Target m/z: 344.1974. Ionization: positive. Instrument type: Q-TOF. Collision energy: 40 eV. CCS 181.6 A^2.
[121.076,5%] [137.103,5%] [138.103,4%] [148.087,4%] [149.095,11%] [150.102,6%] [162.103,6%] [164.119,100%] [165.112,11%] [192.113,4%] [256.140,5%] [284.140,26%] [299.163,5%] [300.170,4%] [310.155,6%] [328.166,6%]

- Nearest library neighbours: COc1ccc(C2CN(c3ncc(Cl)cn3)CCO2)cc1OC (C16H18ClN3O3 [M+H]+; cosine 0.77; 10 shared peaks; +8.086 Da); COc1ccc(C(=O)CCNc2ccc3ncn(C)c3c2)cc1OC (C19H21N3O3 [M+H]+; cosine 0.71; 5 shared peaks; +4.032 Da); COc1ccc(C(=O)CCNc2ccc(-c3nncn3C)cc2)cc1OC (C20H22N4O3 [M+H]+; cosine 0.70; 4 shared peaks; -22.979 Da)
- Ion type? [M+H]+
- Formula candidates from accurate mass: C12H25N9OS (-0.4 ppm), C19H25N3O3 (+1.5 ppm), C16H29ClF3NO (+3.3 ppm), C11H29N5O5S (+3.4 ppm); 39 CHNOPSFCl formulas within 10 ppm
- Give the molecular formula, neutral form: C19H25N3O3
- What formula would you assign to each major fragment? 328.166 C18H22N3O3+, 310.155 C18H20N3O2+, 284.140 C16H18N3O2+, 164.119 C9H14N3+, 162.103 C9H12N3+, 150.102 C8H12N3+, 149.095 C10H13O+, 121.076 C7H9N2+
- Candidate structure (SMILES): CCc1cc(C)nc(N2CCOC(c3ccc(OC)c(OC)c3)C2)n1
- What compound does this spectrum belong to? 2-(3,4-dimethoxyphenyl)-4-(4-ethyl-6-methylpyrimidin-2-yl)morpholine
